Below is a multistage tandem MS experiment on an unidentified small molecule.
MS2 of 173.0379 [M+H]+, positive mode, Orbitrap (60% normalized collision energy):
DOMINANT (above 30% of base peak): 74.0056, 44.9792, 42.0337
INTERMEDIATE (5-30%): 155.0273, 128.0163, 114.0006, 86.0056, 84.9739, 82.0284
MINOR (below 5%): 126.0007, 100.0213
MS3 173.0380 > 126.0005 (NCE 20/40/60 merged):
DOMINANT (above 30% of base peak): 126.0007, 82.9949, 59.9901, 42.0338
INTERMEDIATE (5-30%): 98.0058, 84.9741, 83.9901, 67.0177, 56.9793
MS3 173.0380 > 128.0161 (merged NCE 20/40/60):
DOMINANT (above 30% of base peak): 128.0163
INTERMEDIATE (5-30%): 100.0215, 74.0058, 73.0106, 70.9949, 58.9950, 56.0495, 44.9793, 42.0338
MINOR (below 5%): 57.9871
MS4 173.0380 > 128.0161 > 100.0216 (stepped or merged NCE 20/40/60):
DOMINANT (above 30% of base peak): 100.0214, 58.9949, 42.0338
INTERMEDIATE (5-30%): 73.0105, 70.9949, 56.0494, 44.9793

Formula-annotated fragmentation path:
C6H9N2O2S+ -(CH5NO)-> C5H4NOS+
C6H9N2O2S+ -(CH3NO)-> C5H6NOS+ -(CO)-> C4H6NS+
Which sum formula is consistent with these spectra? C6H8N2O2S. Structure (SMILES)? c1(NC)snc(C)c1C(=O)O. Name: 3-methyl-5-(methylamino)-1,2-thiazole-4-carboxylic acid.
